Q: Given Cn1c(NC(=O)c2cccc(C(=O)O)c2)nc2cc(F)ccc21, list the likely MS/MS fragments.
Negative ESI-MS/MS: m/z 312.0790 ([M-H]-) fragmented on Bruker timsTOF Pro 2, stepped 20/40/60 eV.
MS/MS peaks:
over 30% at m/z 149.0395 164.0631 [C8H7FN3-] 268.0890 [C15H11FN3O-] 312.0786 [C16H11FN3O3-].
5 to 30% at m/z 176.0269 [C8H3FN3O-] 250.0783 [C15H9FN3-].
up to 5% at m/z 160.0318 [C8H3FN3-] 162.0475 [C8H5FN3-] 190.0421 [C9H5FN3O-].
Collision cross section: 173.8
